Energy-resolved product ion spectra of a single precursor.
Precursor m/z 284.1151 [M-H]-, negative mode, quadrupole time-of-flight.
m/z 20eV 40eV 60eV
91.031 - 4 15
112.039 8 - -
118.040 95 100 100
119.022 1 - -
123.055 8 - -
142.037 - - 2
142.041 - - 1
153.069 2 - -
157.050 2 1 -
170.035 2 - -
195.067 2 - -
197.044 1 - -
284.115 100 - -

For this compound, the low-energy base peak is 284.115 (C14H14N5O2-) and the high-energy base peak is 118.040 (C6H4N3-).
{"fragments": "118.040 C6H4N3-, 91.031 C5H3N2-", "formula": "C14H15N5O2", "smiles": "Cc1noc(C2OCCC2CNc2cnccc2C#N)n1"}
